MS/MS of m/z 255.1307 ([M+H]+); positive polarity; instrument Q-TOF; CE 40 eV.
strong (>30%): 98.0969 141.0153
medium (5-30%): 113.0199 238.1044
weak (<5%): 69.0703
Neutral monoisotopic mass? 254.1231. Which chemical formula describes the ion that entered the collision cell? C13H17F2N2O+. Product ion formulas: 238.1044 C13H14F2NO+, 141.0153 C7H3F2O+, 113.0199 C6H3F2+, 98.0969 C6H12N+. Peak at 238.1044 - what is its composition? C13H14F2NO+. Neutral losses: H3N (ammonia) to 238.1044. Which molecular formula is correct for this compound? C13H16F2N2O. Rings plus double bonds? 6. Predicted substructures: amide; secondary amine; benzene ring; piperidine; aryl fluoride. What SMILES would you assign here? c1cc(F)c(C(=O)NC2CNCCC2C)cc1F. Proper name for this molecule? 2,5-difluoro-N-(4-methylpiperidin-3-yl)benzamide.
